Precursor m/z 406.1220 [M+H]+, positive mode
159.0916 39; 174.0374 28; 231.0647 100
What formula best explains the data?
C22H19N3O3S
Class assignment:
Carboxylic acids and derivatives
Identify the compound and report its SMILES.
O=C(Cc1csc(-c2ccccc2)n1)NC(Cc1c[nH]c2ccccc12)C(=O)O
Instrument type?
Orbitrap ID-X
CE:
NCE 30%
